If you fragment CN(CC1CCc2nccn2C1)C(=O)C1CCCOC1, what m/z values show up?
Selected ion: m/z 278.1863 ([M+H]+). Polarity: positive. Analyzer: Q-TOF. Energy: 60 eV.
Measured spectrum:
[67.055, 4] [80.051, 3] [81.045, 34] [82.053, 15] [82.066, 3] [83.061, 6] [84.081, 5] [85.065, 5] [95.061, 33] [106.053, 11] [107.061, 21] [108.069, 3] [108.082, 4] [119.061, 60] [120.069, 38] [121.077, 92] [123.092, 8] [133.077, 13] [135.092, 100] [153.103, 13]
CCS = 162.7
